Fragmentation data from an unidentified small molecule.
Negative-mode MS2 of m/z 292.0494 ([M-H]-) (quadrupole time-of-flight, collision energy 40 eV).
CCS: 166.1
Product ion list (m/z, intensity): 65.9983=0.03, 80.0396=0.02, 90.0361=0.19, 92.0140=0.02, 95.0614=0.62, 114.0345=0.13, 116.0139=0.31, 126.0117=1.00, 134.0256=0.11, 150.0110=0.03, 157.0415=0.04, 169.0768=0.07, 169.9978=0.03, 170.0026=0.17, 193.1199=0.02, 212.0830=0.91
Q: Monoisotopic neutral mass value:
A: 293.0567
Q: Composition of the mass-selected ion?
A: C13H11ClN3O3-
Q: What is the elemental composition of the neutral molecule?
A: C13H12ClN3O3
Q: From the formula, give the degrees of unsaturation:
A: 9
Q: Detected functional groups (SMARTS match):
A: carboxylic acid; amide; benzene ring; pyrazole; aryl chloride
Q: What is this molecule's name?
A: 2-chloro-4-(5-ethyl-1H-pyrazole-3-amido)benzoic acid
Q: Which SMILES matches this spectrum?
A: CCc1cc(C(=O)Nc2ccc(C(=O)O)c(Cl)c2)n[nH]1
